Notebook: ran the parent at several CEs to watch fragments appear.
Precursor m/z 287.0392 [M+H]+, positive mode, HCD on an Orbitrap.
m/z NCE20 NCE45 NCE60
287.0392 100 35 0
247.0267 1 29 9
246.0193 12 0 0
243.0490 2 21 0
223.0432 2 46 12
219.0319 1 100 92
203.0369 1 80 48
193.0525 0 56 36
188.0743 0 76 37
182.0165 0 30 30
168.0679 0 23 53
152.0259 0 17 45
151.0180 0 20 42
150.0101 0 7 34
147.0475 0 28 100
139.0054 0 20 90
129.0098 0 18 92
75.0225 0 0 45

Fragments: 247.0267 C12H8ClN2O2+, 246.0193 C12H7ClN2O2+, 243.0490 C11H10ClF2N2+, 223.0432 C11H9ClFN2+, 219.0319 C11H8ClN2O+, 203.0369 C11H8ClN2+, 193.0525 C10H10ClN2+, 188.0743 C11H9FN2+
Formula: C12H9ClF2N2O2
Name: 1-(3-chlorophenyl)-5-(difluoromethyl)-3-methyl-1H-pyrazole-4-carboxylic acid
Smiles: Cc1nn(-c2cccc(Cl)c2)c(C(F)F)c1C(=O)O
